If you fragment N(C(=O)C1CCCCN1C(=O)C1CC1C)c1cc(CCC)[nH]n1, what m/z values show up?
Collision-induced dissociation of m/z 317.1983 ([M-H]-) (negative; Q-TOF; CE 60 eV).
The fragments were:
peak_mz: [95.049, 96.056, 121.029, 124.088, 150.067, 235.156]
int: [17, 11, 19, 100, 29, 2]
ion: ["C6H7O-", "C4H6N3-", "C7H5O2-", "C6H10N3-", "C7H8N3O-", "C12H19N4O-"]
